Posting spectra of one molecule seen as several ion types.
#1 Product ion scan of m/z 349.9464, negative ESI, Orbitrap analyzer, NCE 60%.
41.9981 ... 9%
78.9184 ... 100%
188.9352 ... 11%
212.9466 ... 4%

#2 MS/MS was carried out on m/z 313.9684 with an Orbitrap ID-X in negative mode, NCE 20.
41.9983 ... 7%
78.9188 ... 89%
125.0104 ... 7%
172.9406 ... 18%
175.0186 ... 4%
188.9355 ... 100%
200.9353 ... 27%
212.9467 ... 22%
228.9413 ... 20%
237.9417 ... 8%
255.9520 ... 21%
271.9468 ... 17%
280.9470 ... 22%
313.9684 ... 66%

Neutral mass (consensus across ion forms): 314.9770 from 349.9464 as [M+Cl]-; 314.9757 from 313.9684 as [M-H]-
Formula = C9H7BrFN5O2
Fragments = from the [M+Cl]- precursor, 212.9466 C7H3BrFN2-; 78.9184 Br-; 41.9981 CNO-
Smiles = Nc1nonc1C(=Nc1ccc(F)c(Br)c1)NO
Name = IDO-IN-1
